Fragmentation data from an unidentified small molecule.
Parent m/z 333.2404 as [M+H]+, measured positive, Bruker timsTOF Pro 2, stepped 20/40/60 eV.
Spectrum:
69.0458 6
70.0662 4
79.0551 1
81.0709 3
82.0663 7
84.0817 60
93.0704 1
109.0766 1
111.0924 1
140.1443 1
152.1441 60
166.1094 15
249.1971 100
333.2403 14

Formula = C17H28N6O
Smiles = Cn1nnnc1CN1CCCC1C(=O)N1CCCC1C1CCCC1
